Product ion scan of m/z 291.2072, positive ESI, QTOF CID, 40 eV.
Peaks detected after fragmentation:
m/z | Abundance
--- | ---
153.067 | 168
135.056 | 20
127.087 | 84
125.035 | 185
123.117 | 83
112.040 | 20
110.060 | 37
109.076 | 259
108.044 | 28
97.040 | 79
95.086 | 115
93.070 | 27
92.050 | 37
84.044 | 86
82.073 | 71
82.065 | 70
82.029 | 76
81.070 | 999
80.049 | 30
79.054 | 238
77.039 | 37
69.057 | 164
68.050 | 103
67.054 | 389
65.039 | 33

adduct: [M+H]+
formula: C17H26N2O2
smiles: C1CCC1C(CC(=O)N1CCC(O)(CC#N)C1)C1CCC1
